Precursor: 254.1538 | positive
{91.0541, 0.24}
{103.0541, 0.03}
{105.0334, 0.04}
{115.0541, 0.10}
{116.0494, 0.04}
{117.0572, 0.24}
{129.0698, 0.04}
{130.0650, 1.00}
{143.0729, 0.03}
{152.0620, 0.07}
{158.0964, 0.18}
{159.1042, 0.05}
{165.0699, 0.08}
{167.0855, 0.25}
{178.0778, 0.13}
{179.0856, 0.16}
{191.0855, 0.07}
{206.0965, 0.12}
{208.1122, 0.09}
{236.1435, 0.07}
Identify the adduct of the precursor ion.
[M+H]+
Elemental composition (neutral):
C17H19NO
In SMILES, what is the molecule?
OC(c1ccccc1)(c1ccccc1)C1CCCN1
Instrument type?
Orbitrap ID-X
Energy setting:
NCE 60
